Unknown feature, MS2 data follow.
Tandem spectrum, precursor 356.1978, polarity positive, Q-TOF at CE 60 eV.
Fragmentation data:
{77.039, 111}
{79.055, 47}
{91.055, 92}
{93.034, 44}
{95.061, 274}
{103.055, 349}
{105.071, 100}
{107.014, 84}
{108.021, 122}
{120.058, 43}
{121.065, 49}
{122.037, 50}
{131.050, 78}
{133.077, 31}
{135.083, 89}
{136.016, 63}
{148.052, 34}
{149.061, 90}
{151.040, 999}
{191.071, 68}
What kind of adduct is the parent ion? [M+H]+. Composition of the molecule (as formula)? C20H25N3O3. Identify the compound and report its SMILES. COc1cc(OC2CC2)ccc1C(=O)N1CCC(Cc2cnn(C)c2)C1.
